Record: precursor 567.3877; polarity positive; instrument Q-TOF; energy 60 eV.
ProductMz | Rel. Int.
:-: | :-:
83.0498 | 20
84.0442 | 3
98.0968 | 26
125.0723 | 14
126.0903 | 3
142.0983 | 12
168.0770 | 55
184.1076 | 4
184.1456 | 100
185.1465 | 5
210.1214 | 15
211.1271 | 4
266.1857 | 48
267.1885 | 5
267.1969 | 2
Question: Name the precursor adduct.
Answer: [2M+H]+
Question: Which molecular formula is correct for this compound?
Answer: C14H25N3O3
Question: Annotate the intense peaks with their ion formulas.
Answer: 266.1857 C14H24N3O2+; 184.1456 C9H18N3O+; 168.0770 C7H10N3O2+
Question: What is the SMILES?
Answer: CC(C)N1C(=O)NC2CN(C(=O)CC(C)(C)O)CCC21
